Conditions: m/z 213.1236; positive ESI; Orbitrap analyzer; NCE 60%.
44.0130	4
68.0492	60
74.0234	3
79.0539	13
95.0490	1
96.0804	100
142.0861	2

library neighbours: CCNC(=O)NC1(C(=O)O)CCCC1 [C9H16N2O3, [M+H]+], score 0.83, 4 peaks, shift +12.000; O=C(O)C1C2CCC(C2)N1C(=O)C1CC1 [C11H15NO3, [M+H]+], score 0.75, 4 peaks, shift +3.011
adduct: [M+H]+
formula: C10H16N2O3
smiles: CCNC(=O)N1C2CCC(C2)C1C(=O)O
